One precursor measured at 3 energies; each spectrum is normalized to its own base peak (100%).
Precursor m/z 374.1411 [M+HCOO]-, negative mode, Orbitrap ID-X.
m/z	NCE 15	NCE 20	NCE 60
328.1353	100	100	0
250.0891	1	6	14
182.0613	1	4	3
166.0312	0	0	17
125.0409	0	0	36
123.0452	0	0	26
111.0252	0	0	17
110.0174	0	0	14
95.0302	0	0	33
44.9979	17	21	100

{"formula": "C19H20FNO3", "smiles": "OC(CNC(=O)c1ccc(OC)c(F)c1)(c1ccccc1)C1CC1", "name": "N-(2-cyclopropyl-2-hydroxy-2-phenylethyl)-3-fluoro-4-methoxybenzamide"}
